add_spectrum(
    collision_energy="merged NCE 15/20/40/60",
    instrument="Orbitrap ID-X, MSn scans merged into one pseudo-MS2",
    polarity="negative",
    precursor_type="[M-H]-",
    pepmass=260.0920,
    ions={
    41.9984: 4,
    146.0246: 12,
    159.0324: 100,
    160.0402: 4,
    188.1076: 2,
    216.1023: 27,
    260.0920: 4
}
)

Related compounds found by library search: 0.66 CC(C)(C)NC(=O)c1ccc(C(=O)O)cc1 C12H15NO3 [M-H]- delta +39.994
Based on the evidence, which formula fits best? C14H15NO4
Assign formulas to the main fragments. 216.1023 C13H14NO2-; 160.0402 C9H6NO2-; 159.0324 C9H5NO2-; 146.0246 C8H4NO2-; 41.9984 CNO-
Diagnostic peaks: 41.9984 = cyanate
Structural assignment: c1ccc2c(c1)C(=O)N(C(CCCC)C(=O)O)C2=O
